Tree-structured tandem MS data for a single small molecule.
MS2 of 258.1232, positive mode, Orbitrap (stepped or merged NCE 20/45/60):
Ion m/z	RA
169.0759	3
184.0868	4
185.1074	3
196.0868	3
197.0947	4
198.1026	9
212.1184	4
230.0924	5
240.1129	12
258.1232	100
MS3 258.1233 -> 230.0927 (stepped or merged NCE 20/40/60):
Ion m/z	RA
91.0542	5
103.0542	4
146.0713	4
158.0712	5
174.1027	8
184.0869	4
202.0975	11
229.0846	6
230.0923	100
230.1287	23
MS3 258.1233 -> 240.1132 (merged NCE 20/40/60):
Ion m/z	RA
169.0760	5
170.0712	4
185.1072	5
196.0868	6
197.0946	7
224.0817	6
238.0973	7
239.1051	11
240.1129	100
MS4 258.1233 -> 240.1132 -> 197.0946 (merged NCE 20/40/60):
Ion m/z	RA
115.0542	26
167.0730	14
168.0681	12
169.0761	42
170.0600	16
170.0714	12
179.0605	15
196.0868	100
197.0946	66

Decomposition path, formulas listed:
C14H16N3O2+ -(C2H4)-> C12H12N3O2+
C14H16N3O2+ -(H2O)-> C14H14N3O+ -(C2H3O)-> C12H11N3+
{"adduct": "[M+H]+", "formula": "C14H15N3O2", "smiles": "c1(C2CC2)nn(C)c2nc(C3CC3)cc(C(=O)O)c12"}
